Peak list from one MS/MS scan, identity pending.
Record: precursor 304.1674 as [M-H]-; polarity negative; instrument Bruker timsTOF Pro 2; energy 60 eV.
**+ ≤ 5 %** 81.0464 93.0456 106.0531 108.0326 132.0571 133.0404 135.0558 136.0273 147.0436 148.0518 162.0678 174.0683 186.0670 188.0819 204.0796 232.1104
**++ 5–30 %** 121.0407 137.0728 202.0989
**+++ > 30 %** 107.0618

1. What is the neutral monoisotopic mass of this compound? 305.1739
2. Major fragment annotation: 137.0728 C7H9N2O-; 121.0407 C6H5N2O-; 107.0618 C6H7N2-
3. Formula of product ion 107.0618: C6H7N2-
4. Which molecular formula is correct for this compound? C16H23N3O3
5. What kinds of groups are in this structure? amide; pyrazole
6. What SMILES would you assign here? C1CC(c2n[nH]cc2C(=O)NC2C3CCOC3C2(C)C)CO1
